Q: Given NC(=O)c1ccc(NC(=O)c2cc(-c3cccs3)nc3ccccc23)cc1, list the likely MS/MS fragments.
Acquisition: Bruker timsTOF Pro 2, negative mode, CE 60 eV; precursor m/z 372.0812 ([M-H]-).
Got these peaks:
Major [30-100%]: [210.039 [C13H8NS-] 209.029 [C13H7NS-]]
Moderate [5-30%]: [184.021 118.029 [C7H4NO-]]
Minor [0-5%]: [183.023 183.013 161.034 [C8H5N2O2-]]
